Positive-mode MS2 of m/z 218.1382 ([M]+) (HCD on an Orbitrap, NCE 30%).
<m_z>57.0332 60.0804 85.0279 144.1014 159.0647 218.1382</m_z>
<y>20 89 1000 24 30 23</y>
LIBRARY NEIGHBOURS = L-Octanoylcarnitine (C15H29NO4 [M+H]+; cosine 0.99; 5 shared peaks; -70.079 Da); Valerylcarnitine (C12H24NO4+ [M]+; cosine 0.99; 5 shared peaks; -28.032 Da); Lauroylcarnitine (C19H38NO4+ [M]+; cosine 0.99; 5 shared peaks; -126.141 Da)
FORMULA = C10H20NO4+
FRAGMENTS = 159.0647 C7H11O4+; 85.0279 C4H5O2+; 60.0804 C3H10N+
NEUTRAL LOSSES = C3H9N (trimethylamine) to 159.0647
CLASS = Lipids and lipid-like molecules > Fatty Acyls > Fatty acid esters
NP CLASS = Fatty acids > Fatty esters
NAME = Propionyl-L-Carnitine
SMILES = C(=O)(CC)OC(CC(=O)O)C[N+](C)(C)C
REPORTED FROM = Homo sapiens
